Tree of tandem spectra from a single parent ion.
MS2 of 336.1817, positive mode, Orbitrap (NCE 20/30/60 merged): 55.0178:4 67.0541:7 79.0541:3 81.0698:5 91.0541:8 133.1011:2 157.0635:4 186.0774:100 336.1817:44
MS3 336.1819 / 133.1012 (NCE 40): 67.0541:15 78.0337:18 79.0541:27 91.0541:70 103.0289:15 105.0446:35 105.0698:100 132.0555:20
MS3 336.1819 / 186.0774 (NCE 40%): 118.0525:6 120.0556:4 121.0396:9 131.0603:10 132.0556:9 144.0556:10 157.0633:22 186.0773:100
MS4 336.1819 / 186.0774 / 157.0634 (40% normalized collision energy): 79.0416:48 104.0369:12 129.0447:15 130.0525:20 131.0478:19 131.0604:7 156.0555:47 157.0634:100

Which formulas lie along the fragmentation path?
C19H22N5O+, minus C10H14O gives C9H8N5+, minus HN2 gives C9H7N3+
ADDUCT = [M+H]+
FORMULA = C19H21N5O
SMILES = c1cnc(-n2cccn2)c(-c2noc(C3CC3C3CCCCC3)n2)c1
